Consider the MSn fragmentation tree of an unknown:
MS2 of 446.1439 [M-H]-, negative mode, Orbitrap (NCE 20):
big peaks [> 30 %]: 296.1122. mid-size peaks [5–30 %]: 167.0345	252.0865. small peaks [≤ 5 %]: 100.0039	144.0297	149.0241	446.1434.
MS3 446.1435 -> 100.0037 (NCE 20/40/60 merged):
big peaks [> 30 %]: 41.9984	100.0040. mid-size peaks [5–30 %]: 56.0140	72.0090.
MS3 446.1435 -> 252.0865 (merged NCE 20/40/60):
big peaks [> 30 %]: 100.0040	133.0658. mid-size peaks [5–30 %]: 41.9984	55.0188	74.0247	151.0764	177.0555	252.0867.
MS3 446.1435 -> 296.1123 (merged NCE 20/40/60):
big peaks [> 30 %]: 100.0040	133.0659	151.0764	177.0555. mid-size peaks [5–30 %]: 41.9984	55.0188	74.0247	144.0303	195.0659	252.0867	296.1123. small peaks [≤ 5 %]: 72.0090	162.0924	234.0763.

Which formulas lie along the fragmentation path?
C22H24NO9- -(C19H22O6)-> C3H2NO3-
C22H24NO9- -(C10H10O4)-> C12H14NO5-
- Give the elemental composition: C22H25NO9
- Can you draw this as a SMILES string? Cc1cc(OC(=O)c2c(C)c(C)c(O)c(C)c2O)cc(O)c1C(=O)NC(C(=O)O)C(C)O
- Annotated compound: 2-[[4-(2,4-dihydroxy-3,5,6-trimethylbenzoyl)oxy-2-hydroxy-6-methylbenzoyl]amino]-3-hydroxybutanoic acid
